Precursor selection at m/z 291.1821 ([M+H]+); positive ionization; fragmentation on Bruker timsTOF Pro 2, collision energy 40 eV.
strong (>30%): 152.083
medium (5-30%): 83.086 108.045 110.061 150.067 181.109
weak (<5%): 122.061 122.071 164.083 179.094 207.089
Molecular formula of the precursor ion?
C15H23N4O2+
What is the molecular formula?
C15H22N4O2
Determine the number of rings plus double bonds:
7
Which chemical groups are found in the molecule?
amide; phenol; aniline nitrogen; pyrrolidine; pyrimidine
SMILES:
C=C(C)CC(C)C(=O)N1CCC(c2cc(O)nc(N)n2)C1
